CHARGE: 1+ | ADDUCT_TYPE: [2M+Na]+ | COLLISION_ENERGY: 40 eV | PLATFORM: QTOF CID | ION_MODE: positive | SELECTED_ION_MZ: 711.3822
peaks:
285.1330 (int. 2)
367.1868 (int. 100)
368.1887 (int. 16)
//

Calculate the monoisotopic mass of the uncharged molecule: 344.1961. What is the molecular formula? C17H24N6O2. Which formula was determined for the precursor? C34H48N12NaO4+. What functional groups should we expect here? amide; methoxy; piperazine; pyrazole; pyrimidine. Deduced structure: COc1cc(C)nc(N2CCN(C(=O)CCn3cc(C)cn3)CC2)n1.
